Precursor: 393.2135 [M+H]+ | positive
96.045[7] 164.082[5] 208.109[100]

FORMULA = C19H28N4O5
FRAGMENTS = 208.109 C10H14N3O2+; 164.082 C8H10N3O+; 96.045 C5H6NO+
GROUPS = carboxylic acid, amide, morpholine, pyrimidine
SMILES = Cc1nc(N2CCOCC2)[nH]c(=O)c1CCC(=O)NC1(C(=O)O)CCCCC1
NAME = 1-{3-[4-methyl-2-(morpholin-4-yl)-6-oxo-1,6-dihydropyrimidin-5-yl]propanamido}cyclohexane-1-carboxylic acid
INSTRUMENT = Bruker timsTOF Pro 2
COLLISION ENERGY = 60 eV
CCS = 200.7
